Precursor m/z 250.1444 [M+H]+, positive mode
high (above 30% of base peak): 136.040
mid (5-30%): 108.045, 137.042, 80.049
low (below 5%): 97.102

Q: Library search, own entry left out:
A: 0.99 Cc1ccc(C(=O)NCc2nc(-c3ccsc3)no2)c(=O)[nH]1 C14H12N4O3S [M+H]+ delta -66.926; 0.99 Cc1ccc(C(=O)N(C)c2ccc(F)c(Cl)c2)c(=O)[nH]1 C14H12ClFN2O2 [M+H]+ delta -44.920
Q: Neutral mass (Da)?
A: 249.1365
Q: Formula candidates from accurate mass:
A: C14H19NO3 (+2.5 ppm), C12H21F2NS (+3.4 ppm), C8H20N5O2P (+6.7 ppm), C12H16FN5 (-7.4 ppm); 8 CHNOPSFCl formulas within 10 ppm
Q: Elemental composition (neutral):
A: C14H19NO3
Q: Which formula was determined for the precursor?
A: C14H20NO3+
Q: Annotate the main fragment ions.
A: 136.040 C7H6NO2+; 108.045 C6H6NO+; 80.049 C5H6N+
Q: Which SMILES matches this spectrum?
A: Cc1ccc(C(=O)OCC2CCCCC2)c(=O)[nH]1
Q: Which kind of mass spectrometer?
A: Bruker timsTOF Pro 2
Q: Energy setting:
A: 40 eV
Q: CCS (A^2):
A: 161.7
